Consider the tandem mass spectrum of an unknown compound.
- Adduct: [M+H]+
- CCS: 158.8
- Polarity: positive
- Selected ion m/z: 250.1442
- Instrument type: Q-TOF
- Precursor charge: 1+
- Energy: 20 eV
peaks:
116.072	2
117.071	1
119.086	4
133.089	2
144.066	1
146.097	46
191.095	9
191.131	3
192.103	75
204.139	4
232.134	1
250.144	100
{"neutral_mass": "249.1365", "precursor_ion": "C14H20NO3+", "neutral_losses": "CH2O2 (formic acid (or H2O + CO)) to 204.139", "formula": "C14H19NO3", "smiles": "Cc1ccccc1C1CN(CC(=O)O)C(C)CO1"}
